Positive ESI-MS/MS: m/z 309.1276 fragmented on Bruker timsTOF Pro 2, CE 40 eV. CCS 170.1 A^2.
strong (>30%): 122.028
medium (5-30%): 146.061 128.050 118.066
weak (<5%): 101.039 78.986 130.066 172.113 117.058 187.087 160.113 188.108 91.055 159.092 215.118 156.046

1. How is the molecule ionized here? [M+H]+
2. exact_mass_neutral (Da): 308.1195
3. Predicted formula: C15H20N2O3S
4. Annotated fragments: 146.061 C9H8NO+, 128.050 C9H6N+, 122.028 C3H8NO2S+
5. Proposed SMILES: C(=O)(CN(C)S(C)(=O)=O)N(c1cccc(C#C)c1)C(C)C
